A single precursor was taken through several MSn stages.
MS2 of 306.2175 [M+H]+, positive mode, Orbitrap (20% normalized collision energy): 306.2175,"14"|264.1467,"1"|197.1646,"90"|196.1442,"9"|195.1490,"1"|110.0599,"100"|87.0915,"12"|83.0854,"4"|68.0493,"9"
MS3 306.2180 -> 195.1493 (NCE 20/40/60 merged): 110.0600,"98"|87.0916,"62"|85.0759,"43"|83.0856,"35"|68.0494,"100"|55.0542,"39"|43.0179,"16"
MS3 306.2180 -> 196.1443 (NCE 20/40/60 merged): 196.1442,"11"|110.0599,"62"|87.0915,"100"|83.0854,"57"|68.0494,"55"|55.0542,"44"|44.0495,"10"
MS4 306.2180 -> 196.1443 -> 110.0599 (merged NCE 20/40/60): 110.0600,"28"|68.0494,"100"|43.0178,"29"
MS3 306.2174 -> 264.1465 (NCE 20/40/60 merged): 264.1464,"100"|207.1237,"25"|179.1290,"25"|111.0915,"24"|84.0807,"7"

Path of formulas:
C17H28N3O2+ -(C6H9NO)-> C11H19N2O+
C17H28N3O2+ -(C7H10O)-> C10H18N3O+ -(C4H10N2)-> C6H8NO+
Question: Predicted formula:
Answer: C17H27N3O2
Question: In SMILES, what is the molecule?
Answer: Cc1noc(C)c1CN1CCN(C(=O)C2CCCCC2)CC1
